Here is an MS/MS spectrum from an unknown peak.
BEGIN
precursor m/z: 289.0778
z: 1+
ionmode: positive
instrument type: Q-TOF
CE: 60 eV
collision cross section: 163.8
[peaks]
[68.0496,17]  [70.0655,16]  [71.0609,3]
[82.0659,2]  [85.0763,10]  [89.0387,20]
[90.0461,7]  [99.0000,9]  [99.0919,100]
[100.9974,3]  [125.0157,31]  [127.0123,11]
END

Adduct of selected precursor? [M+H]+
Monoisotopic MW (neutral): 288.0699
PRECURSOR_FORMULA: C12H18ClN2O2S+
Label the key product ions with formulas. 125.0157 C7H6Cl+; 99.0919 C5H11N2+; 90.0461 C7H6+; 89.0387 C7H5+; 85.0763 C4H9N2+; 71.0609 C3H7N2+; 70.0655 C4H8N+; 68.0496 C4H6N+
Precursor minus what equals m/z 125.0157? C5H12N2O2S
What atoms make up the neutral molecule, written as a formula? C12H17ClN2O2S
Compound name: 1-(4-chloro-2-methylbenzenesulfonyl)-1,4-diazepane
Give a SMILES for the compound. c1(S(=O)(=O)N2CCCNCC2)ccc(Cl)cc1C
